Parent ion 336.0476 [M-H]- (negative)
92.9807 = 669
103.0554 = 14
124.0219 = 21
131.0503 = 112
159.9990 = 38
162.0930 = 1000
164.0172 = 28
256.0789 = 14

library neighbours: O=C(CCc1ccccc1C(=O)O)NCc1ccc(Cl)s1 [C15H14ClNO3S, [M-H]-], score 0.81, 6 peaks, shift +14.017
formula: C16H16ClNO3S
precursor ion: C16H15ClNO3S-
smiles: CN(Cc1ccc(Cl)s1)C(=O)CCc1ccc(C(=O)O)cc1
instrument: Bruker timsTOF Pro 2
collision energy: 40 eV
ccs: 181.5
